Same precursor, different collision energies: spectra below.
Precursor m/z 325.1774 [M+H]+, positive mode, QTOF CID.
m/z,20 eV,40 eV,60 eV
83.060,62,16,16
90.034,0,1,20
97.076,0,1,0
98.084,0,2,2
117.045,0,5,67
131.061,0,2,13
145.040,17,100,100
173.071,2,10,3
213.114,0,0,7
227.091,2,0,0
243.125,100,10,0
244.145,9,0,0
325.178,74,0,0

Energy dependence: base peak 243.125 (C13H15N4O+) at low CE -> 145.040 (C8H5N2O+) at high CE.
FORMULA: C17H20N6O
SMILES: CN1CCN(C(=O)c2ccc3[nH]ncc3c2)CC1c1nccn1C
